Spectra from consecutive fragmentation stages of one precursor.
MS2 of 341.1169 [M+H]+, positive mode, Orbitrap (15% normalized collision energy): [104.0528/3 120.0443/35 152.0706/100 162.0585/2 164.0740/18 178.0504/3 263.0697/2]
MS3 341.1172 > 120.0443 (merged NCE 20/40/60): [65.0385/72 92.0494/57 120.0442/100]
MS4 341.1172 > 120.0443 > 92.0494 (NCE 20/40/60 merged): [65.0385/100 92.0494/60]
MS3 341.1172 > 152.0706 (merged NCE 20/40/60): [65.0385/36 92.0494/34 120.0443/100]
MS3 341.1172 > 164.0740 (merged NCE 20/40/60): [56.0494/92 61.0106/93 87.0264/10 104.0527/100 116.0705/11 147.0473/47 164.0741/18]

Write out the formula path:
C15H21N2O5S+ -(C8H15NO4S)-> C7H6NO+ -(CO)-> C6H6N+
C15H21N2O5S+ -(C7H11NO3S)-> C8H10NO2+
C15H21N2O5S+ -(C9H7NO3)-> C6H14NO2S+
formula: C15H20N2O5S
smiles: COC(=O)c1ccccc1NC(=O)NC(CCSC)C(=O)OC
